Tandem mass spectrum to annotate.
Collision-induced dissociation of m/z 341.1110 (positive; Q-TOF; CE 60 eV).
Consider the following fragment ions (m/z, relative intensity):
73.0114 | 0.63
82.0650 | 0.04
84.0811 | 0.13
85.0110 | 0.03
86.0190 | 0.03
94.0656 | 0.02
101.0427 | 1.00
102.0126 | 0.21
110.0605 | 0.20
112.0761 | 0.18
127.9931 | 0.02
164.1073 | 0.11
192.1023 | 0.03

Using [M+H]+, the arithmetic 341.1110 - 1.0073 gives 340.1037 Da for M.
Taking C14H20N4O2S2 from the 90 candidates at 10 ppm (+2.8 ppm error, RDBE 7).
Fragment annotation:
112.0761 C6H10NO+, loss of C8H11N3OS2
110.0605 C6H8NO+, loss of C8H13N3OS2
102.0126 C2H4N3S+, loss of C12H17NO2S
101.0427 C5H9S+, loss of C9H12N4O2S
73.0114 C3H5S+, loss of C11H16N4O2S
Each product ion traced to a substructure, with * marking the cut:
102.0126 *Nc1nncs1
101.0427 *C1(SC)CCC1
Taken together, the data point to 1-[1-(methylsulfanyl)cyclobutanecarbonyl]-N-(1,3,4-thiadiazol-2-yl)piperidine-4-carboxamide (C14H20N4O2S2; S(C)C1(C(=O)N2CCC(C(=O)Nc3nncs3)CC2)CCC1).
Isomeric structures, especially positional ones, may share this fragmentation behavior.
